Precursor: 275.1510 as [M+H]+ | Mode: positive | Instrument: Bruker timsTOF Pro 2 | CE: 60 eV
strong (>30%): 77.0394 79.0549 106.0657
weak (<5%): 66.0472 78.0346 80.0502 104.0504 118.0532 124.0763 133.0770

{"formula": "C14H18N4O2", "groups": "amide, pyridine", "smiles": "CCc1ccnc(C(=O)NC(C)(C)c2nc(C)no2)c1"}
